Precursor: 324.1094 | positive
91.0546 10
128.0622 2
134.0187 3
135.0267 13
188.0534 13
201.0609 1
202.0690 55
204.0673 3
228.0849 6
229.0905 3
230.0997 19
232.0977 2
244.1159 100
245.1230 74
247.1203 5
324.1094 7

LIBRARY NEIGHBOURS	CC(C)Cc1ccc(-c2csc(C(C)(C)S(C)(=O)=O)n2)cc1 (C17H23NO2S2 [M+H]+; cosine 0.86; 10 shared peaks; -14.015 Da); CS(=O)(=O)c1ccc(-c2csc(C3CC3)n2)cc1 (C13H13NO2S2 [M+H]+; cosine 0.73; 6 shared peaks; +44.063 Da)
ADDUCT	[M+H]+
FORMULA	C16H21NO2S2
FRAGMENTS	245.1230 C15H19NS+; 244.1159 C15H18NS+; 230.0997 C14H16NS+; 229.0905 C14H15NS+; 228.0849 C14H14NS+; 202.0690 C12H12NS+; 188.0534 C11H10NS+; 91.0546 C7H7+
DIAGNOSTIC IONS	91.0546 = benzyl/tropylium
RDBE	7
SMILES	CC(C)c1ccc(-c2csc(C(C)(C)S(C)(=O)=O)n2)cc1
INSTRUMENT	Bruker timsTOF Pro 2
COLLISION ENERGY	stepped 20/40/60 eV
CCS	178.3
